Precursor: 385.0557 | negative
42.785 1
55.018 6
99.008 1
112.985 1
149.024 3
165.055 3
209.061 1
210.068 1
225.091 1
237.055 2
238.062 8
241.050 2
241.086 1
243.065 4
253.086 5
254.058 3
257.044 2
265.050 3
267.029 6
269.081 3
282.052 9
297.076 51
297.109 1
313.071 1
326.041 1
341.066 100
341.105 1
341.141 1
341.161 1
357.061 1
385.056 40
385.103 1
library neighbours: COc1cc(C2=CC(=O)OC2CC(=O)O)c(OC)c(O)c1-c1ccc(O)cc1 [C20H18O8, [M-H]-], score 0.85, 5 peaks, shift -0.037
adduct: [M-H]-
neutral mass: 386.0638
formula: C19H14O9
fragments: 341.066 C18H13O7-, 297.076 C17H13O5-, 282.052 C16H10O5-, 267.029 C15H7O5-, 265.050 C16H9O4-, 254.058 C15H10O4-, 253.086 C16H13O3-, 238.062 C15H10O3-
neutral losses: CO2 (carbon dioxide) to 341.066
class: Organooxygen compounds
np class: Polyketides > Aromatic polyketides
smiles: O=Cc1c(OC)cc(C)c2c1Oc1c(c(C)c(O)c3c1C(O)OC3=O)OC2=O
name: Stictic acid
instrument: Orbitrap ID-X
collision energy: NCE 20
